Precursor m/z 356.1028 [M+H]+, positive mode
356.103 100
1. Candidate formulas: C21H13N3O3 (-0.5 ppm), C21H16ClF2N (+4.5 ppm), C11H19F5NO4P (-4.7 ppm); 48 CHNOPSFCl formulas within 5 ppm
2. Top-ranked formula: C21H13N3O3
3. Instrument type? Orbitrap ID-X
4. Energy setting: NCE 20%
